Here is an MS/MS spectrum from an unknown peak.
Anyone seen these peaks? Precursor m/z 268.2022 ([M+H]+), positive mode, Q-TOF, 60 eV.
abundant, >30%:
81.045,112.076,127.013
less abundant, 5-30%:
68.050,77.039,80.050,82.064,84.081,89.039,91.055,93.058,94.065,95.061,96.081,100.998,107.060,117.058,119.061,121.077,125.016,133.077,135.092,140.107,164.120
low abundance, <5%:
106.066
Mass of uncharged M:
267.1947
Which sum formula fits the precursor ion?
C14H26N3O2+
Which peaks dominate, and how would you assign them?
135.092 C8H11N2+, 121.077 C7H9N2+, 119.061 C7H7N2+, 112.076 C6H10NO+, 107.060 C6H7N2+, 95.061 C5H7N2+, 81.045 C4H5N2+, 80.050 C5H6N+
Which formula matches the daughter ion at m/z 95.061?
C5H7N2+
Which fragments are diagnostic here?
84.081 = tetrahydropyridinium (piperidine type)
What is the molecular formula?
C14H25N3O2
Structure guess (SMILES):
CCOC(CN1CCCC(c2ccn[nH]2)C1)OCC
Identify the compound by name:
1-(2,2-diethoxyethyl)-3-(1H-pyrazol-5-yl)piperidine
